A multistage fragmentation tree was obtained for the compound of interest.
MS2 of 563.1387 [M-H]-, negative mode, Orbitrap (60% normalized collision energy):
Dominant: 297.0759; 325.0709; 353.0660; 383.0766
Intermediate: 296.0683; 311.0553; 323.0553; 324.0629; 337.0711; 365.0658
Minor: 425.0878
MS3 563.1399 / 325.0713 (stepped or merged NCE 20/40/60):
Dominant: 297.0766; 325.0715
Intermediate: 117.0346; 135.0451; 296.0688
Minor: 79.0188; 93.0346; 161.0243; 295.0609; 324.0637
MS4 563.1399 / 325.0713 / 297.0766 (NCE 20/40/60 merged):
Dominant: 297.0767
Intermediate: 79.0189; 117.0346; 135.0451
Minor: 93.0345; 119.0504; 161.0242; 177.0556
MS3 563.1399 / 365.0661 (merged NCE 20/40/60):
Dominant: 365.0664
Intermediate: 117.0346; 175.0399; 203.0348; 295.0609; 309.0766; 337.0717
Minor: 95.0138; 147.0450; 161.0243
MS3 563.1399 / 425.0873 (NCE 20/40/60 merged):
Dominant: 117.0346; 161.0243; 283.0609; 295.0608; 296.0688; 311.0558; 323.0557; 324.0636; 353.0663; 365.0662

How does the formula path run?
C26H27O14-, minus C8H14O8 gives C18H13O6-, minus CO gives C17H13O5-
C26H27O14-, minus C6H14O7 gives C20H13O7-
C26H27O14-, minus C4H10O5 gives C22H17O9-
Q: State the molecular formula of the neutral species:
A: C26H28O14
Q: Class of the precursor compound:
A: Flavonoid glycosides
Q: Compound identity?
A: Vicenin-1
Q: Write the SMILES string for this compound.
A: O=c1cc(-c2ccc(O)cc2)oc2c(C3OC(CO)C(O)C(O)C3O)c(O)c(C3OCC(O)C(O)C3O)c(O)c12
Q: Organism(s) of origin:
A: Passiflora incarnata, Vicia faba, among others
